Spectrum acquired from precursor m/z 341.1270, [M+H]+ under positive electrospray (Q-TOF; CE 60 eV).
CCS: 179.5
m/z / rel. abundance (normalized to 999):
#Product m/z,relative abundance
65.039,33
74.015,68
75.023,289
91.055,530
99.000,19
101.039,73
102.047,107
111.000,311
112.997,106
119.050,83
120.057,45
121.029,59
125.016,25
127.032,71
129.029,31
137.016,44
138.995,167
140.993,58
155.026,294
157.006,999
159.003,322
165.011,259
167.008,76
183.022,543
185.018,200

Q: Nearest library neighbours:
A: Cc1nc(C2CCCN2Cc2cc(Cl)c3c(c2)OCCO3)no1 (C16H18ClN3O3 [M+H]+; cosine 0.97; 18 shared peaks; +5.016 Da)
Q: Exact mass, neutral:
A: 340.1190
Q: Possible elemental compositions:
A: C16H21ClN2O4 (+2.2 ppm), C10H21F4N2O4P (+6.5 ppm), C17H16N4O4 (+7.6 ppm); 72 CHNOPSFCl formulas within 10 ppm
Q: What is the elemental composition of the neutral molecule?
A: C16H21ClN2O4
Q: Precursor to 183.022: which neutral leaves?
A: C7H14N2O2
Q: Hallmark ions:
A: 91.055 = benzyl/tropylium
Q: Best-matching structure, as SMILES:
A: NC(=O)CN(Cc1cc(Cl)c2c(c1)OCCO2)CC1CCCO1
